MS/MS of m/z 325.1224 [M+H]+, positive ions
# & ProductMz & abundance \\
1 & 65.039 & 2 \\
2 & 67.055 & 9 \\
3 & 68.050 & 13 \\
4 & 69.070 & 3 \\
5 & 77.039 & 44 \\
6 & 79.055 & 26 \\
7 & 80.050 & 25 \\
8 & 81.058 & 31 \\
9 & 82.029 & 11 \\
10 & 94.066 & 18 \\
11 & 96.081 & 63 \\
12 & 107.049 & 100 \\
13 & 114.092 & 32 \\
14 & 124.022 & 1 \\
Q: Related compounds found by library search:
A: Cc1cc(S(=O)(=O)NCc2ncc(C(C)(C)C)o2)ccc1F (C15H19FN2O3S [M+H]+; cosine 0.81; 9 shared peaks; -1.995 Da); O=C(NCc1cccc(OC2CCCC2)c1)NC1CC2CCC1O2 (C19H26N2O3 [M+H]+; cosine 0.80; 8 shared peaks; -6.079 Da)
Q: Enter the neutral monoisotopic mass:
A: 324.1144
Q: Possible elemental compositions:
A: C15H20N2O4S (+2.3 ppm), C13H23ClFN2O2P (-5.7 ppm), C12H24N2O4S2 (-8.1 ppm); 60 CHNOPSFCl formulas within 10 ppm
Q: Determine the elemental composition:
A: C15H20N2O4S
Q: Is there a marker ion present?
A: 77.039 = phenyl
Q: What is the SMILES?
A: CS(=O)(=O)c1ccc(CNC(=O)N2CC3CCC(C2)O3)cc1
Q: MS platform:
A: Bruker timsTOF Pro 2
Q: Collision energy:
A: 60 eV
Q: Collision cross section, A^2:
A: 182.4
